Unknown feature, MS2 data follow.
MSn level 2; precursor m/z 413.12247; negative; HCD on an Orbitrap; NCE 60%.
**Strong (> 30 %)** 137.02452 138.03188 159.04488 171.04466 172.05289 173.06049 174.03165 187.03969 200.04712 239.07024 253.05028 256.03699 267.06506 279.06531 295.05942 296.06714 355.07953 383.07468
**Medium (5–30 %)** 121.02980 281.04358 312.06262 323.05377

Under [M-H]-, neutral M equals 413.12247 + 1.0073 = 414.1297 Da.
5 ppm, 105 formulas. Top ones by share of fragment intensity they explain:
C23H23FO4S -0.9 ppm, 96%
C17H24FN4O3PS +1.6 ppm, 94%
C22H22O8 -4.2 ppm, 97%
Given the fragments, C22H22O8 is the most plausible formula (-4.2 ppm; RDBE 12).
MS2 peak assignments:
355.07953 C19H15O7-, loss of C3H6O
296.06714 C17H12O5-, loss of C5H9O3
295.05942 C17H11O5-, loss of C5H10O3
200.04712 C12H8O3-, loss of C10H13O5
173.06049 C11H9O2-, loss of C11H12O6
159.04488 C10H7O2-, loss of C12H14O6
138.03188 C7H6O3-, loss of C15H15O5
Fragment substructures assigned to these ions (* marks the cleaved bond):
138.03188 *c1cc2c(c(O)c1*)OCO2
Biosynthetic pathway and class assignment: Shikimates and Phenylpropanoids > Lignans > Arylnaphthalene and aryltetralin lignans
Conclusion: beta-Peltatin, C22H22O8, c1(O)c2c(cc3c1OCO3)C(c1cc(OC)c(OC)c(OC)c1)C1C(=O)OCC1C2.
